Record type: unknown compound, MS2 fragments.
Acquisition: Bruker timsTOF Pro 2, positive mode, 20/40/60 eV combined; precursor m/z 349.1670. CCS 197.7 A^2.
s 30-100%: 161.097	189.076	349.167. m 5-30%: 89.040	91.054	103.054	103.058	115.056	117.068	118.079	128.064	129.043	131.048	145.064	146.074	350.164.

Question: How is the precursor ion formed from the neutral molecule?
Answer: [M+H]+
Question: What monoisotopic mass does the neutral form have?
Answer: 348.1586
Question: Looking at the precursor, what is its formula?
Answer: C20H21N4O2+
Question: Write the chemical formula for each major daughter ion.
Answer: 189.076 C9H9N4O+; 161.097 C11H13O+; 145.064 C10H9O+
Question: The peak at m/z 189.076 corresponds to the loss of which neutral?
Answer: C11H12O
Question: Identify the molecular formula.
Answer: C20H20N4O2
Question: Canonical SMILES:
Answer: COc1ccc(C(NC(=O)c2cccc(-n3cncn3)c2)C2CC2)cc1
